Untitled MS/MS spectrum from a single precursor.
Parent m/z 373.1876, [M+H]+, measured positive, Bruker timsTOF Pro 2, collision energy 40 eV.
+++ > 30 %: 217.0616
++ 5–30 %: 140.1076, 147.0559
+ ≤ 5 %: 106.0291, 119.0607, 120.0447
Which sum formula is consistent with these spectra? C19H24N4O4
Annotation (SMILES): Cc1nc(COc2cccc(C(=O)NCC3CN(C4CC4)CCO3)c2)no1
